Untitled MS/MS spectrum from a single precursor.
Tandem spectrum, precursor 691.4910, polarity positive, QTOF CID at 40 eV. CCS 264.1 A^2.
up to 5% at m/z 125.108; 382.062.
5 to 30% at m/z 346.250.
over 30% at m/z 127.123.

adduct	[2M+H]+
neutral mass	345.2416
formula	C20H31N3O2
rdbe	7
groups	alcohol; tertiary amine; urea; benzene ring; piperazine; pyrrolidine
smiles	c1(C(CNC(=O)N2CCN3CCCC3C2)C(C)(C)CO)ccccc1
